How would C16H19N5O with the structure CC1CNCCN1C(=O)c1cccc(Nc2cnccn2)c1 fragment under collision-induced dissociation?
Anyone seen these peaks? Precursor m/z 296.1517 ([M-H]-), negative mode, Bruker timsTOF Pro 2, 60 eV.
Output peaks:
90.034 12 C6H4N-
92.050 13 C6H6N-
94.043 38 C4H4N3-
114.035 14 C8H4N-
117.048 11 C7H5N2-
141.046 25 C9H5N2-
168.058 63 C10H6N3-
169.065 100 C12H9O-
198.069 13 C11H8N3O-
224.082 19 C13H10N3O-
225.076 66
239.096 10 C13H11N4O-
251.090 7
253.110 8 C14H13N4O-
CCS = 172.8
